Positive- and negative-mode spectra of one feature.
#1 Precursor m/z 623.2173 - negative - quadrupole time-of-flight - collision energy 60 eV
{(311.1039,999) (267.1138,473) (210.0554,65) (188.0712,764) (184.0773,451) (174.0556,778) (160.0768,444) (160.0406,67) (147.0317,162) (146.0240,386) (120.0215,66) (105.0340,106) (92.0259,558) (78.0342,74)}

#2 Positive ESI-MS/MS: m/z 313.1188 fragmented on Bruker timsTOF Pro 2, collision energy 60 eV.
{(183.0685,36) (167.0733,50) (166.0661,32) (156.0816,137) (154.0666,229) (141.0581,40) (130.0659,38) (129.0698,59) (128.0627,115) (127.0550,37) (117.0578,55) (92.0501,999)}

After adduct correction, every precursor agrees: 312.1123 from 623.2173 as [2M-H]-; 312.1115 from 313.1188 as [M+H]+.
- Molecular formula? C17H16N2O4
- Can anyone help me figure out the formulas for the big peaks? from the [2M-H]- precursor, 311.1039 C17H15N2O4-, 267.1138 C16H15N2O2-, 188.0712 C11H10NO2-, 184.0773 C12H10NO-, 174.0556 C10H8NO2-
- Structure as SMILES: O=C(NC1(C(=O)O)CC1)c1cccc(OCc2cccnc2)c1
